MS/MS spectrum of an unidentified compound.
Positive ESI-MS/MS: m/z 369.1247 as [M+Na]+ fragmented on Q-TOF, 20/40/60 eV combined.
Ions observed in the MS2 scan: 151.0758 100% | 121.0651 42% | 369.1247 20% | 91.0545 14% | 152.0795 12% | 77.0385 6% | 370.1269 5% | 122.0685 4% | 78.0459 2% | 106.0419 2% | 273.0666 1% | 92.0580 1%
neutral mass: 346.1351
precursor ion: C18H22N2NaO3S+
fragments: 151.0758 C9H11O2+; 121.0651 C8H9O+; 91.0545 C7H7+
diagnostic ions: 121.0651 = methoxybenzyl; 91.0545 = benzyl/tropylium; 77.0385 = phenyl
formula: C18H22N2O3S
rdbe: 9
groups: amide, methoxy, benzene ring, thiazole
smiles: COc1ccc(CN(C(=O)CC2CCC2)c2nccs2)c(OC)c1
